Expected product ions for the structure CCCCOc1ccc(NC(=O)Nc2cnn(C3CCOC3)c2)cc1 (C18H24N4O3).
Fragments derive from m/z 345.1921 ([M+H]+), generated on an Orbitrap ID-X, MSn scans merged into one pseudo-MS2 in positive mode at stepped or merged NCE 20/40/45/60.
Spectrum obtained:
# BIG PEAKS
345.1917 [C18H25N4O3+]
# MID-SIZE PEAKS
180.0766 [C8H10N3O2+] 166.1225 [C10H16NO+] 110.0598 [C6H8NO+] 110.0347 [C4H4N3O+] 84.0553 [C3H6N3+] 71.0488 [C4H7O+] 65.0385 [C5H5+]
